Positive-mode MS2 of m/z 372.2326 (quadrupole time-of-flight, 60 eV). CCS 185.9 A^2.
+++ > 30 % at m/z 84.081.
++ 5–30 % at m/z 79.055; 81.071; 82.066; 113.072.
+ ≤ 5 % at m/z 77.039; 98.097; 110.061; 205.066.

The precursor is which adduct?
[M+H]+
Molecular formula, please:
C18H33N3O3S
What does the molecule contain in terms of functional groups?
sulfonamide; urea; piperidine
Which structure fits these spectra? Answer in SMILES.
CCS(=O)(=O)N(C)C1CCN(C(=O)NCC2(C3CCC3)CCC2)CC1
